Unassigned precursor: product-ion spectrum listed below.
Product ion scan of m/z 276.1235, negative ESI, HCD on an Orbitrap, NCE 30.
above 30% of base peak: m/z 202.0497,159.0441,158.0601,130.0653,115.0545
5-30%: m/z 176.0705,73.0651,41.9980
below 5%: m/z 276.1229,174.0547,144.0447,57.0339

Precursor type [M-H]-; M(neutral) = 276.1235 + 1.0073 = 277.1308 Da.
The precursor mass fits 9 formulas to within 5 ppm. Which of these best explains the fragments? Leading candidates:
C9H20N5O3P +1.4 ppm, 64%
C15H19NO4 -2.3 ppm, 100%
C16H20FNS +2.6 ppm, 34%
C8H16FN7O3 +3.3 ppm, 100%
Tie-break: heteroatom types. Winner C15H19NO4 (-2.3 ppm, RDBE 7); runner-up C8H16FN7O3 needs more element kinds.
Main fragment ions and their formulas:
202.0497 C11H8NO3-, loss of C4H10O
176.0705 C10H10NO2-, loss of a Boc group, as isobutene + CO2 (C5H8O2)
159.0441 C10H7O2-, loss of C5H11NO2
158.0601 C10H8NO-, loss of C5H10O3
130.0653 C9H8N-, loss of C6H10O4
115.0545 C9H7-, loss of C6H11NO4
41.9980 CNO-, loss of C14H18O3; cyanate
The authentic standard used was Boc-D-Tic-OH, C15H19NO4, SMILES C(=O)(O)C1Cc2ccccc2CN1C(=O)OC(C)(C)C.
What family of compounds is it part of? Organoheterocyclic compounds > Tetrahydroisoquinolines
